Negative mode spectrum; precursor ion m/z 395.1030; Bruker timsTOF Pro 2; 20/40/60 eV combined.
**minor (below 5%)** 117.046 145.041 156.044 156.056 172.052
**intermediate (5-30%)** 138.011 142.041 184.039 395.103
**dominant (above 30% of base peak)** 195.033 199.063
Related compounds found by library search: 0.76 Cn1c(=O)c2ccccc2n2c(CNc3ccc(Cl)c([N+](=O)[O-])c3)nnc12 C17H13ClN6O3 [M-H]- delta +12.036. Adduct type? [M-H]-. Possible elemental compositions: C19H17ClN6O2 (+0.3 ppm), C14H20ClF3N6S (-2.0 ppm), C15H18FN6O4P (-2.1 ppm), C12H21F4N2O6P (+7.4 ppm); 187 CHNOPSFCl formulas within 10 ppm. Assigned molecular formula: C19H17ClN6O2. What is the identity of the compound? 2-chloro-N-methyl-4-[({4-methyl-5-oxo-4H,5H-[1,2,4]triazolo[4,3-a]quinazolin-1-yl}methyl)amino]benzamide. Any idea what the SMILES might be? CNC(=O)c1ccc(NCc2nnc3n(C)c(=O)c4ccccc4n23)cc1Cl.
